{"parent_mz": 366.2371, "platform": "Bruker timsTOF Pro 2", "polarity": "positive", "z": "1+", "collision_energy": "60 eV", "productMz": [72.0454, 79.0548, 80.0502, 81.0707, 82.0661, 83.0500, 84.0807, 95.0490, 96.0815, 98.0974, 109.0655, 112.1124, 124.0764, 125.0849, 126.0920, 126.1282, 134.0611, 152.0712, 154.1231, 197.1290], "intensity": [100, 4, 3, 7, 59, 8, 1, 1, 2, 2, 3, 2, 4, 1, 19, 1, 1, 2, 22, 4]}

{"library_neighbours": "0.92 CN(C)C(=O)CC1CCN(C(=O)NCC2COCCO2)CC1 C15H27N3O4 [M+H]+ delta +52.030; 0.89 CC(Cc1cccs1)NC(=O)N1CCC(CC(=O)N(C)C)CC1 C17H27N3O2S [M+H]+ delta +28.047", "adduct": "[M+H]+", "neutral_mass": "365.2290", "formula": "C17H30F3N3O2", "precursor_ion": "C17H31F3N3O2+", "fragments": "197.1290 C10H17N2O2+; 154.1231 C9H16NO+; 126.0920 C7H12NO+; 83.0500 C5H7O+; 82.0661 C5H8N+; 81.0707 C6H9+; 72.0454 C3H6NO+", "smiles": "CN(C)C(=O)CC1CCN(C(=O)NC(CC(C)(C)C)C(F)(F)F)CC1"}
